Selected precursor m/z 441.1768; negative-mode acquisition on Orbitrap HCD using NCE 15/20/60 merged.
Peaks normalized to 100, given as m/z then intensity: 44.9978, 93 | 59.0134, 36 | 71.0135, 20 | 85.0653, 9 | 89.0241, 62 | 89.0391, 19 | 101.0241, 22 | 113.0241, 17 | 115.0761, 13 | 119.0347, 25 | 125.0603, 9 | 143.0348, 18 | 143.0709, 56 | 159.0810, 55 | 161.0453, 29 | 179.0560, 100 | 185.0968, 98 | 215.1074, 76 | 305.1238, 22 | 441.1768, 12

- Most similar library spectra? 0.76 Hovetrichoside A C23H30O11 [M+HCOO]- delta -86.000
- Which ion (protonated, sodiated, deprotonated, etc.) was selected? [M+HCOO]-
- Molecular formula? C20H28O8
- Which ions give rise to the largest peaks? 215.1074 C14H15O2-, 185.0968 C13H13O-, 179.0560 C6H11O6-, 159.0810 C11H11O-, 143.0709 C7H11O3-, 89.0241 C3H5O3-, 59.0134 C2H3O2-, 44.9978 CHO2-
- What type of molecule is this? Lipids and lipid-like molecules > Fatty Acyls
- Name: Lobetyolin
- Structure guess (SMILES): C(O)CCC=CC(OC1OC(CO)C(O)C(O)C1O)C(O)C#CC#CC=CC
